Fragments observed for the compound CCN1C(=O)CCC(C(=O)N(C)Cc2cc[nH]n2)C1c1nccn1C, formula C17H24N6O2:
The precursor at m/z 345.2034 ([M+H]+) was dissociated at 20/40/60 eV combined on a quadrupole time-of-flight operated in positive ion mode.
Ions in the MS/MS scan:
     Ion m/z          int
     234.125          100
     345.204           86
     152.071           43
     189.067           28
     133.077           27
     300.147           25
     161.072           22
     138.103           18
